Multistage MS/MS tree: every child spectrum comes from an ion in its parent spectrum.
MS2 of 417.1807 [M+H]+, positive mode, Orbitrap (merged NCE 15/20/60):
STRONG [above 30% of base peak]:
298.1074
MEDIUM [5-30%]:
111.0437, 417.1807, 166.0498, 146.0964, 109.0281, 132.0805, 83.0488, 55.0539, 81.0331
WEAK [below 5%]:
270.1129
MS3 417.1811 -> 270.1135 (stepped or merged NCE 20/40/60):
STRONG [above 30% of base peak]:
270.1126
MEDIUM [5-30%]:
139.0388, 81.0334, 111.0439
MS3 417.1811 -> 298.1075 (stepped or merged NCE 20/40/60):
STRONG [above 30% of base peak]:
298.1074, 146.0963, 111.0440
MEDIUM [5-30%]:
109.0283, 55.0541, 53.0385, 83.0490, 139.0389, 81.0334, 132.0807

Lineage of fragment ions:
C25H25N2O4+ -(C9H9NO)-> C16H16NO3+
C25H25N2O4+ -(C8H9N)-> C17H16NO4+
What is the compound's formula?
C25H24N2O4
In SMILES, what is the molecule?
O=C(COc1coc(CN2CCc3ccccc3C2)cc1=O)N1CCc2ccccc21
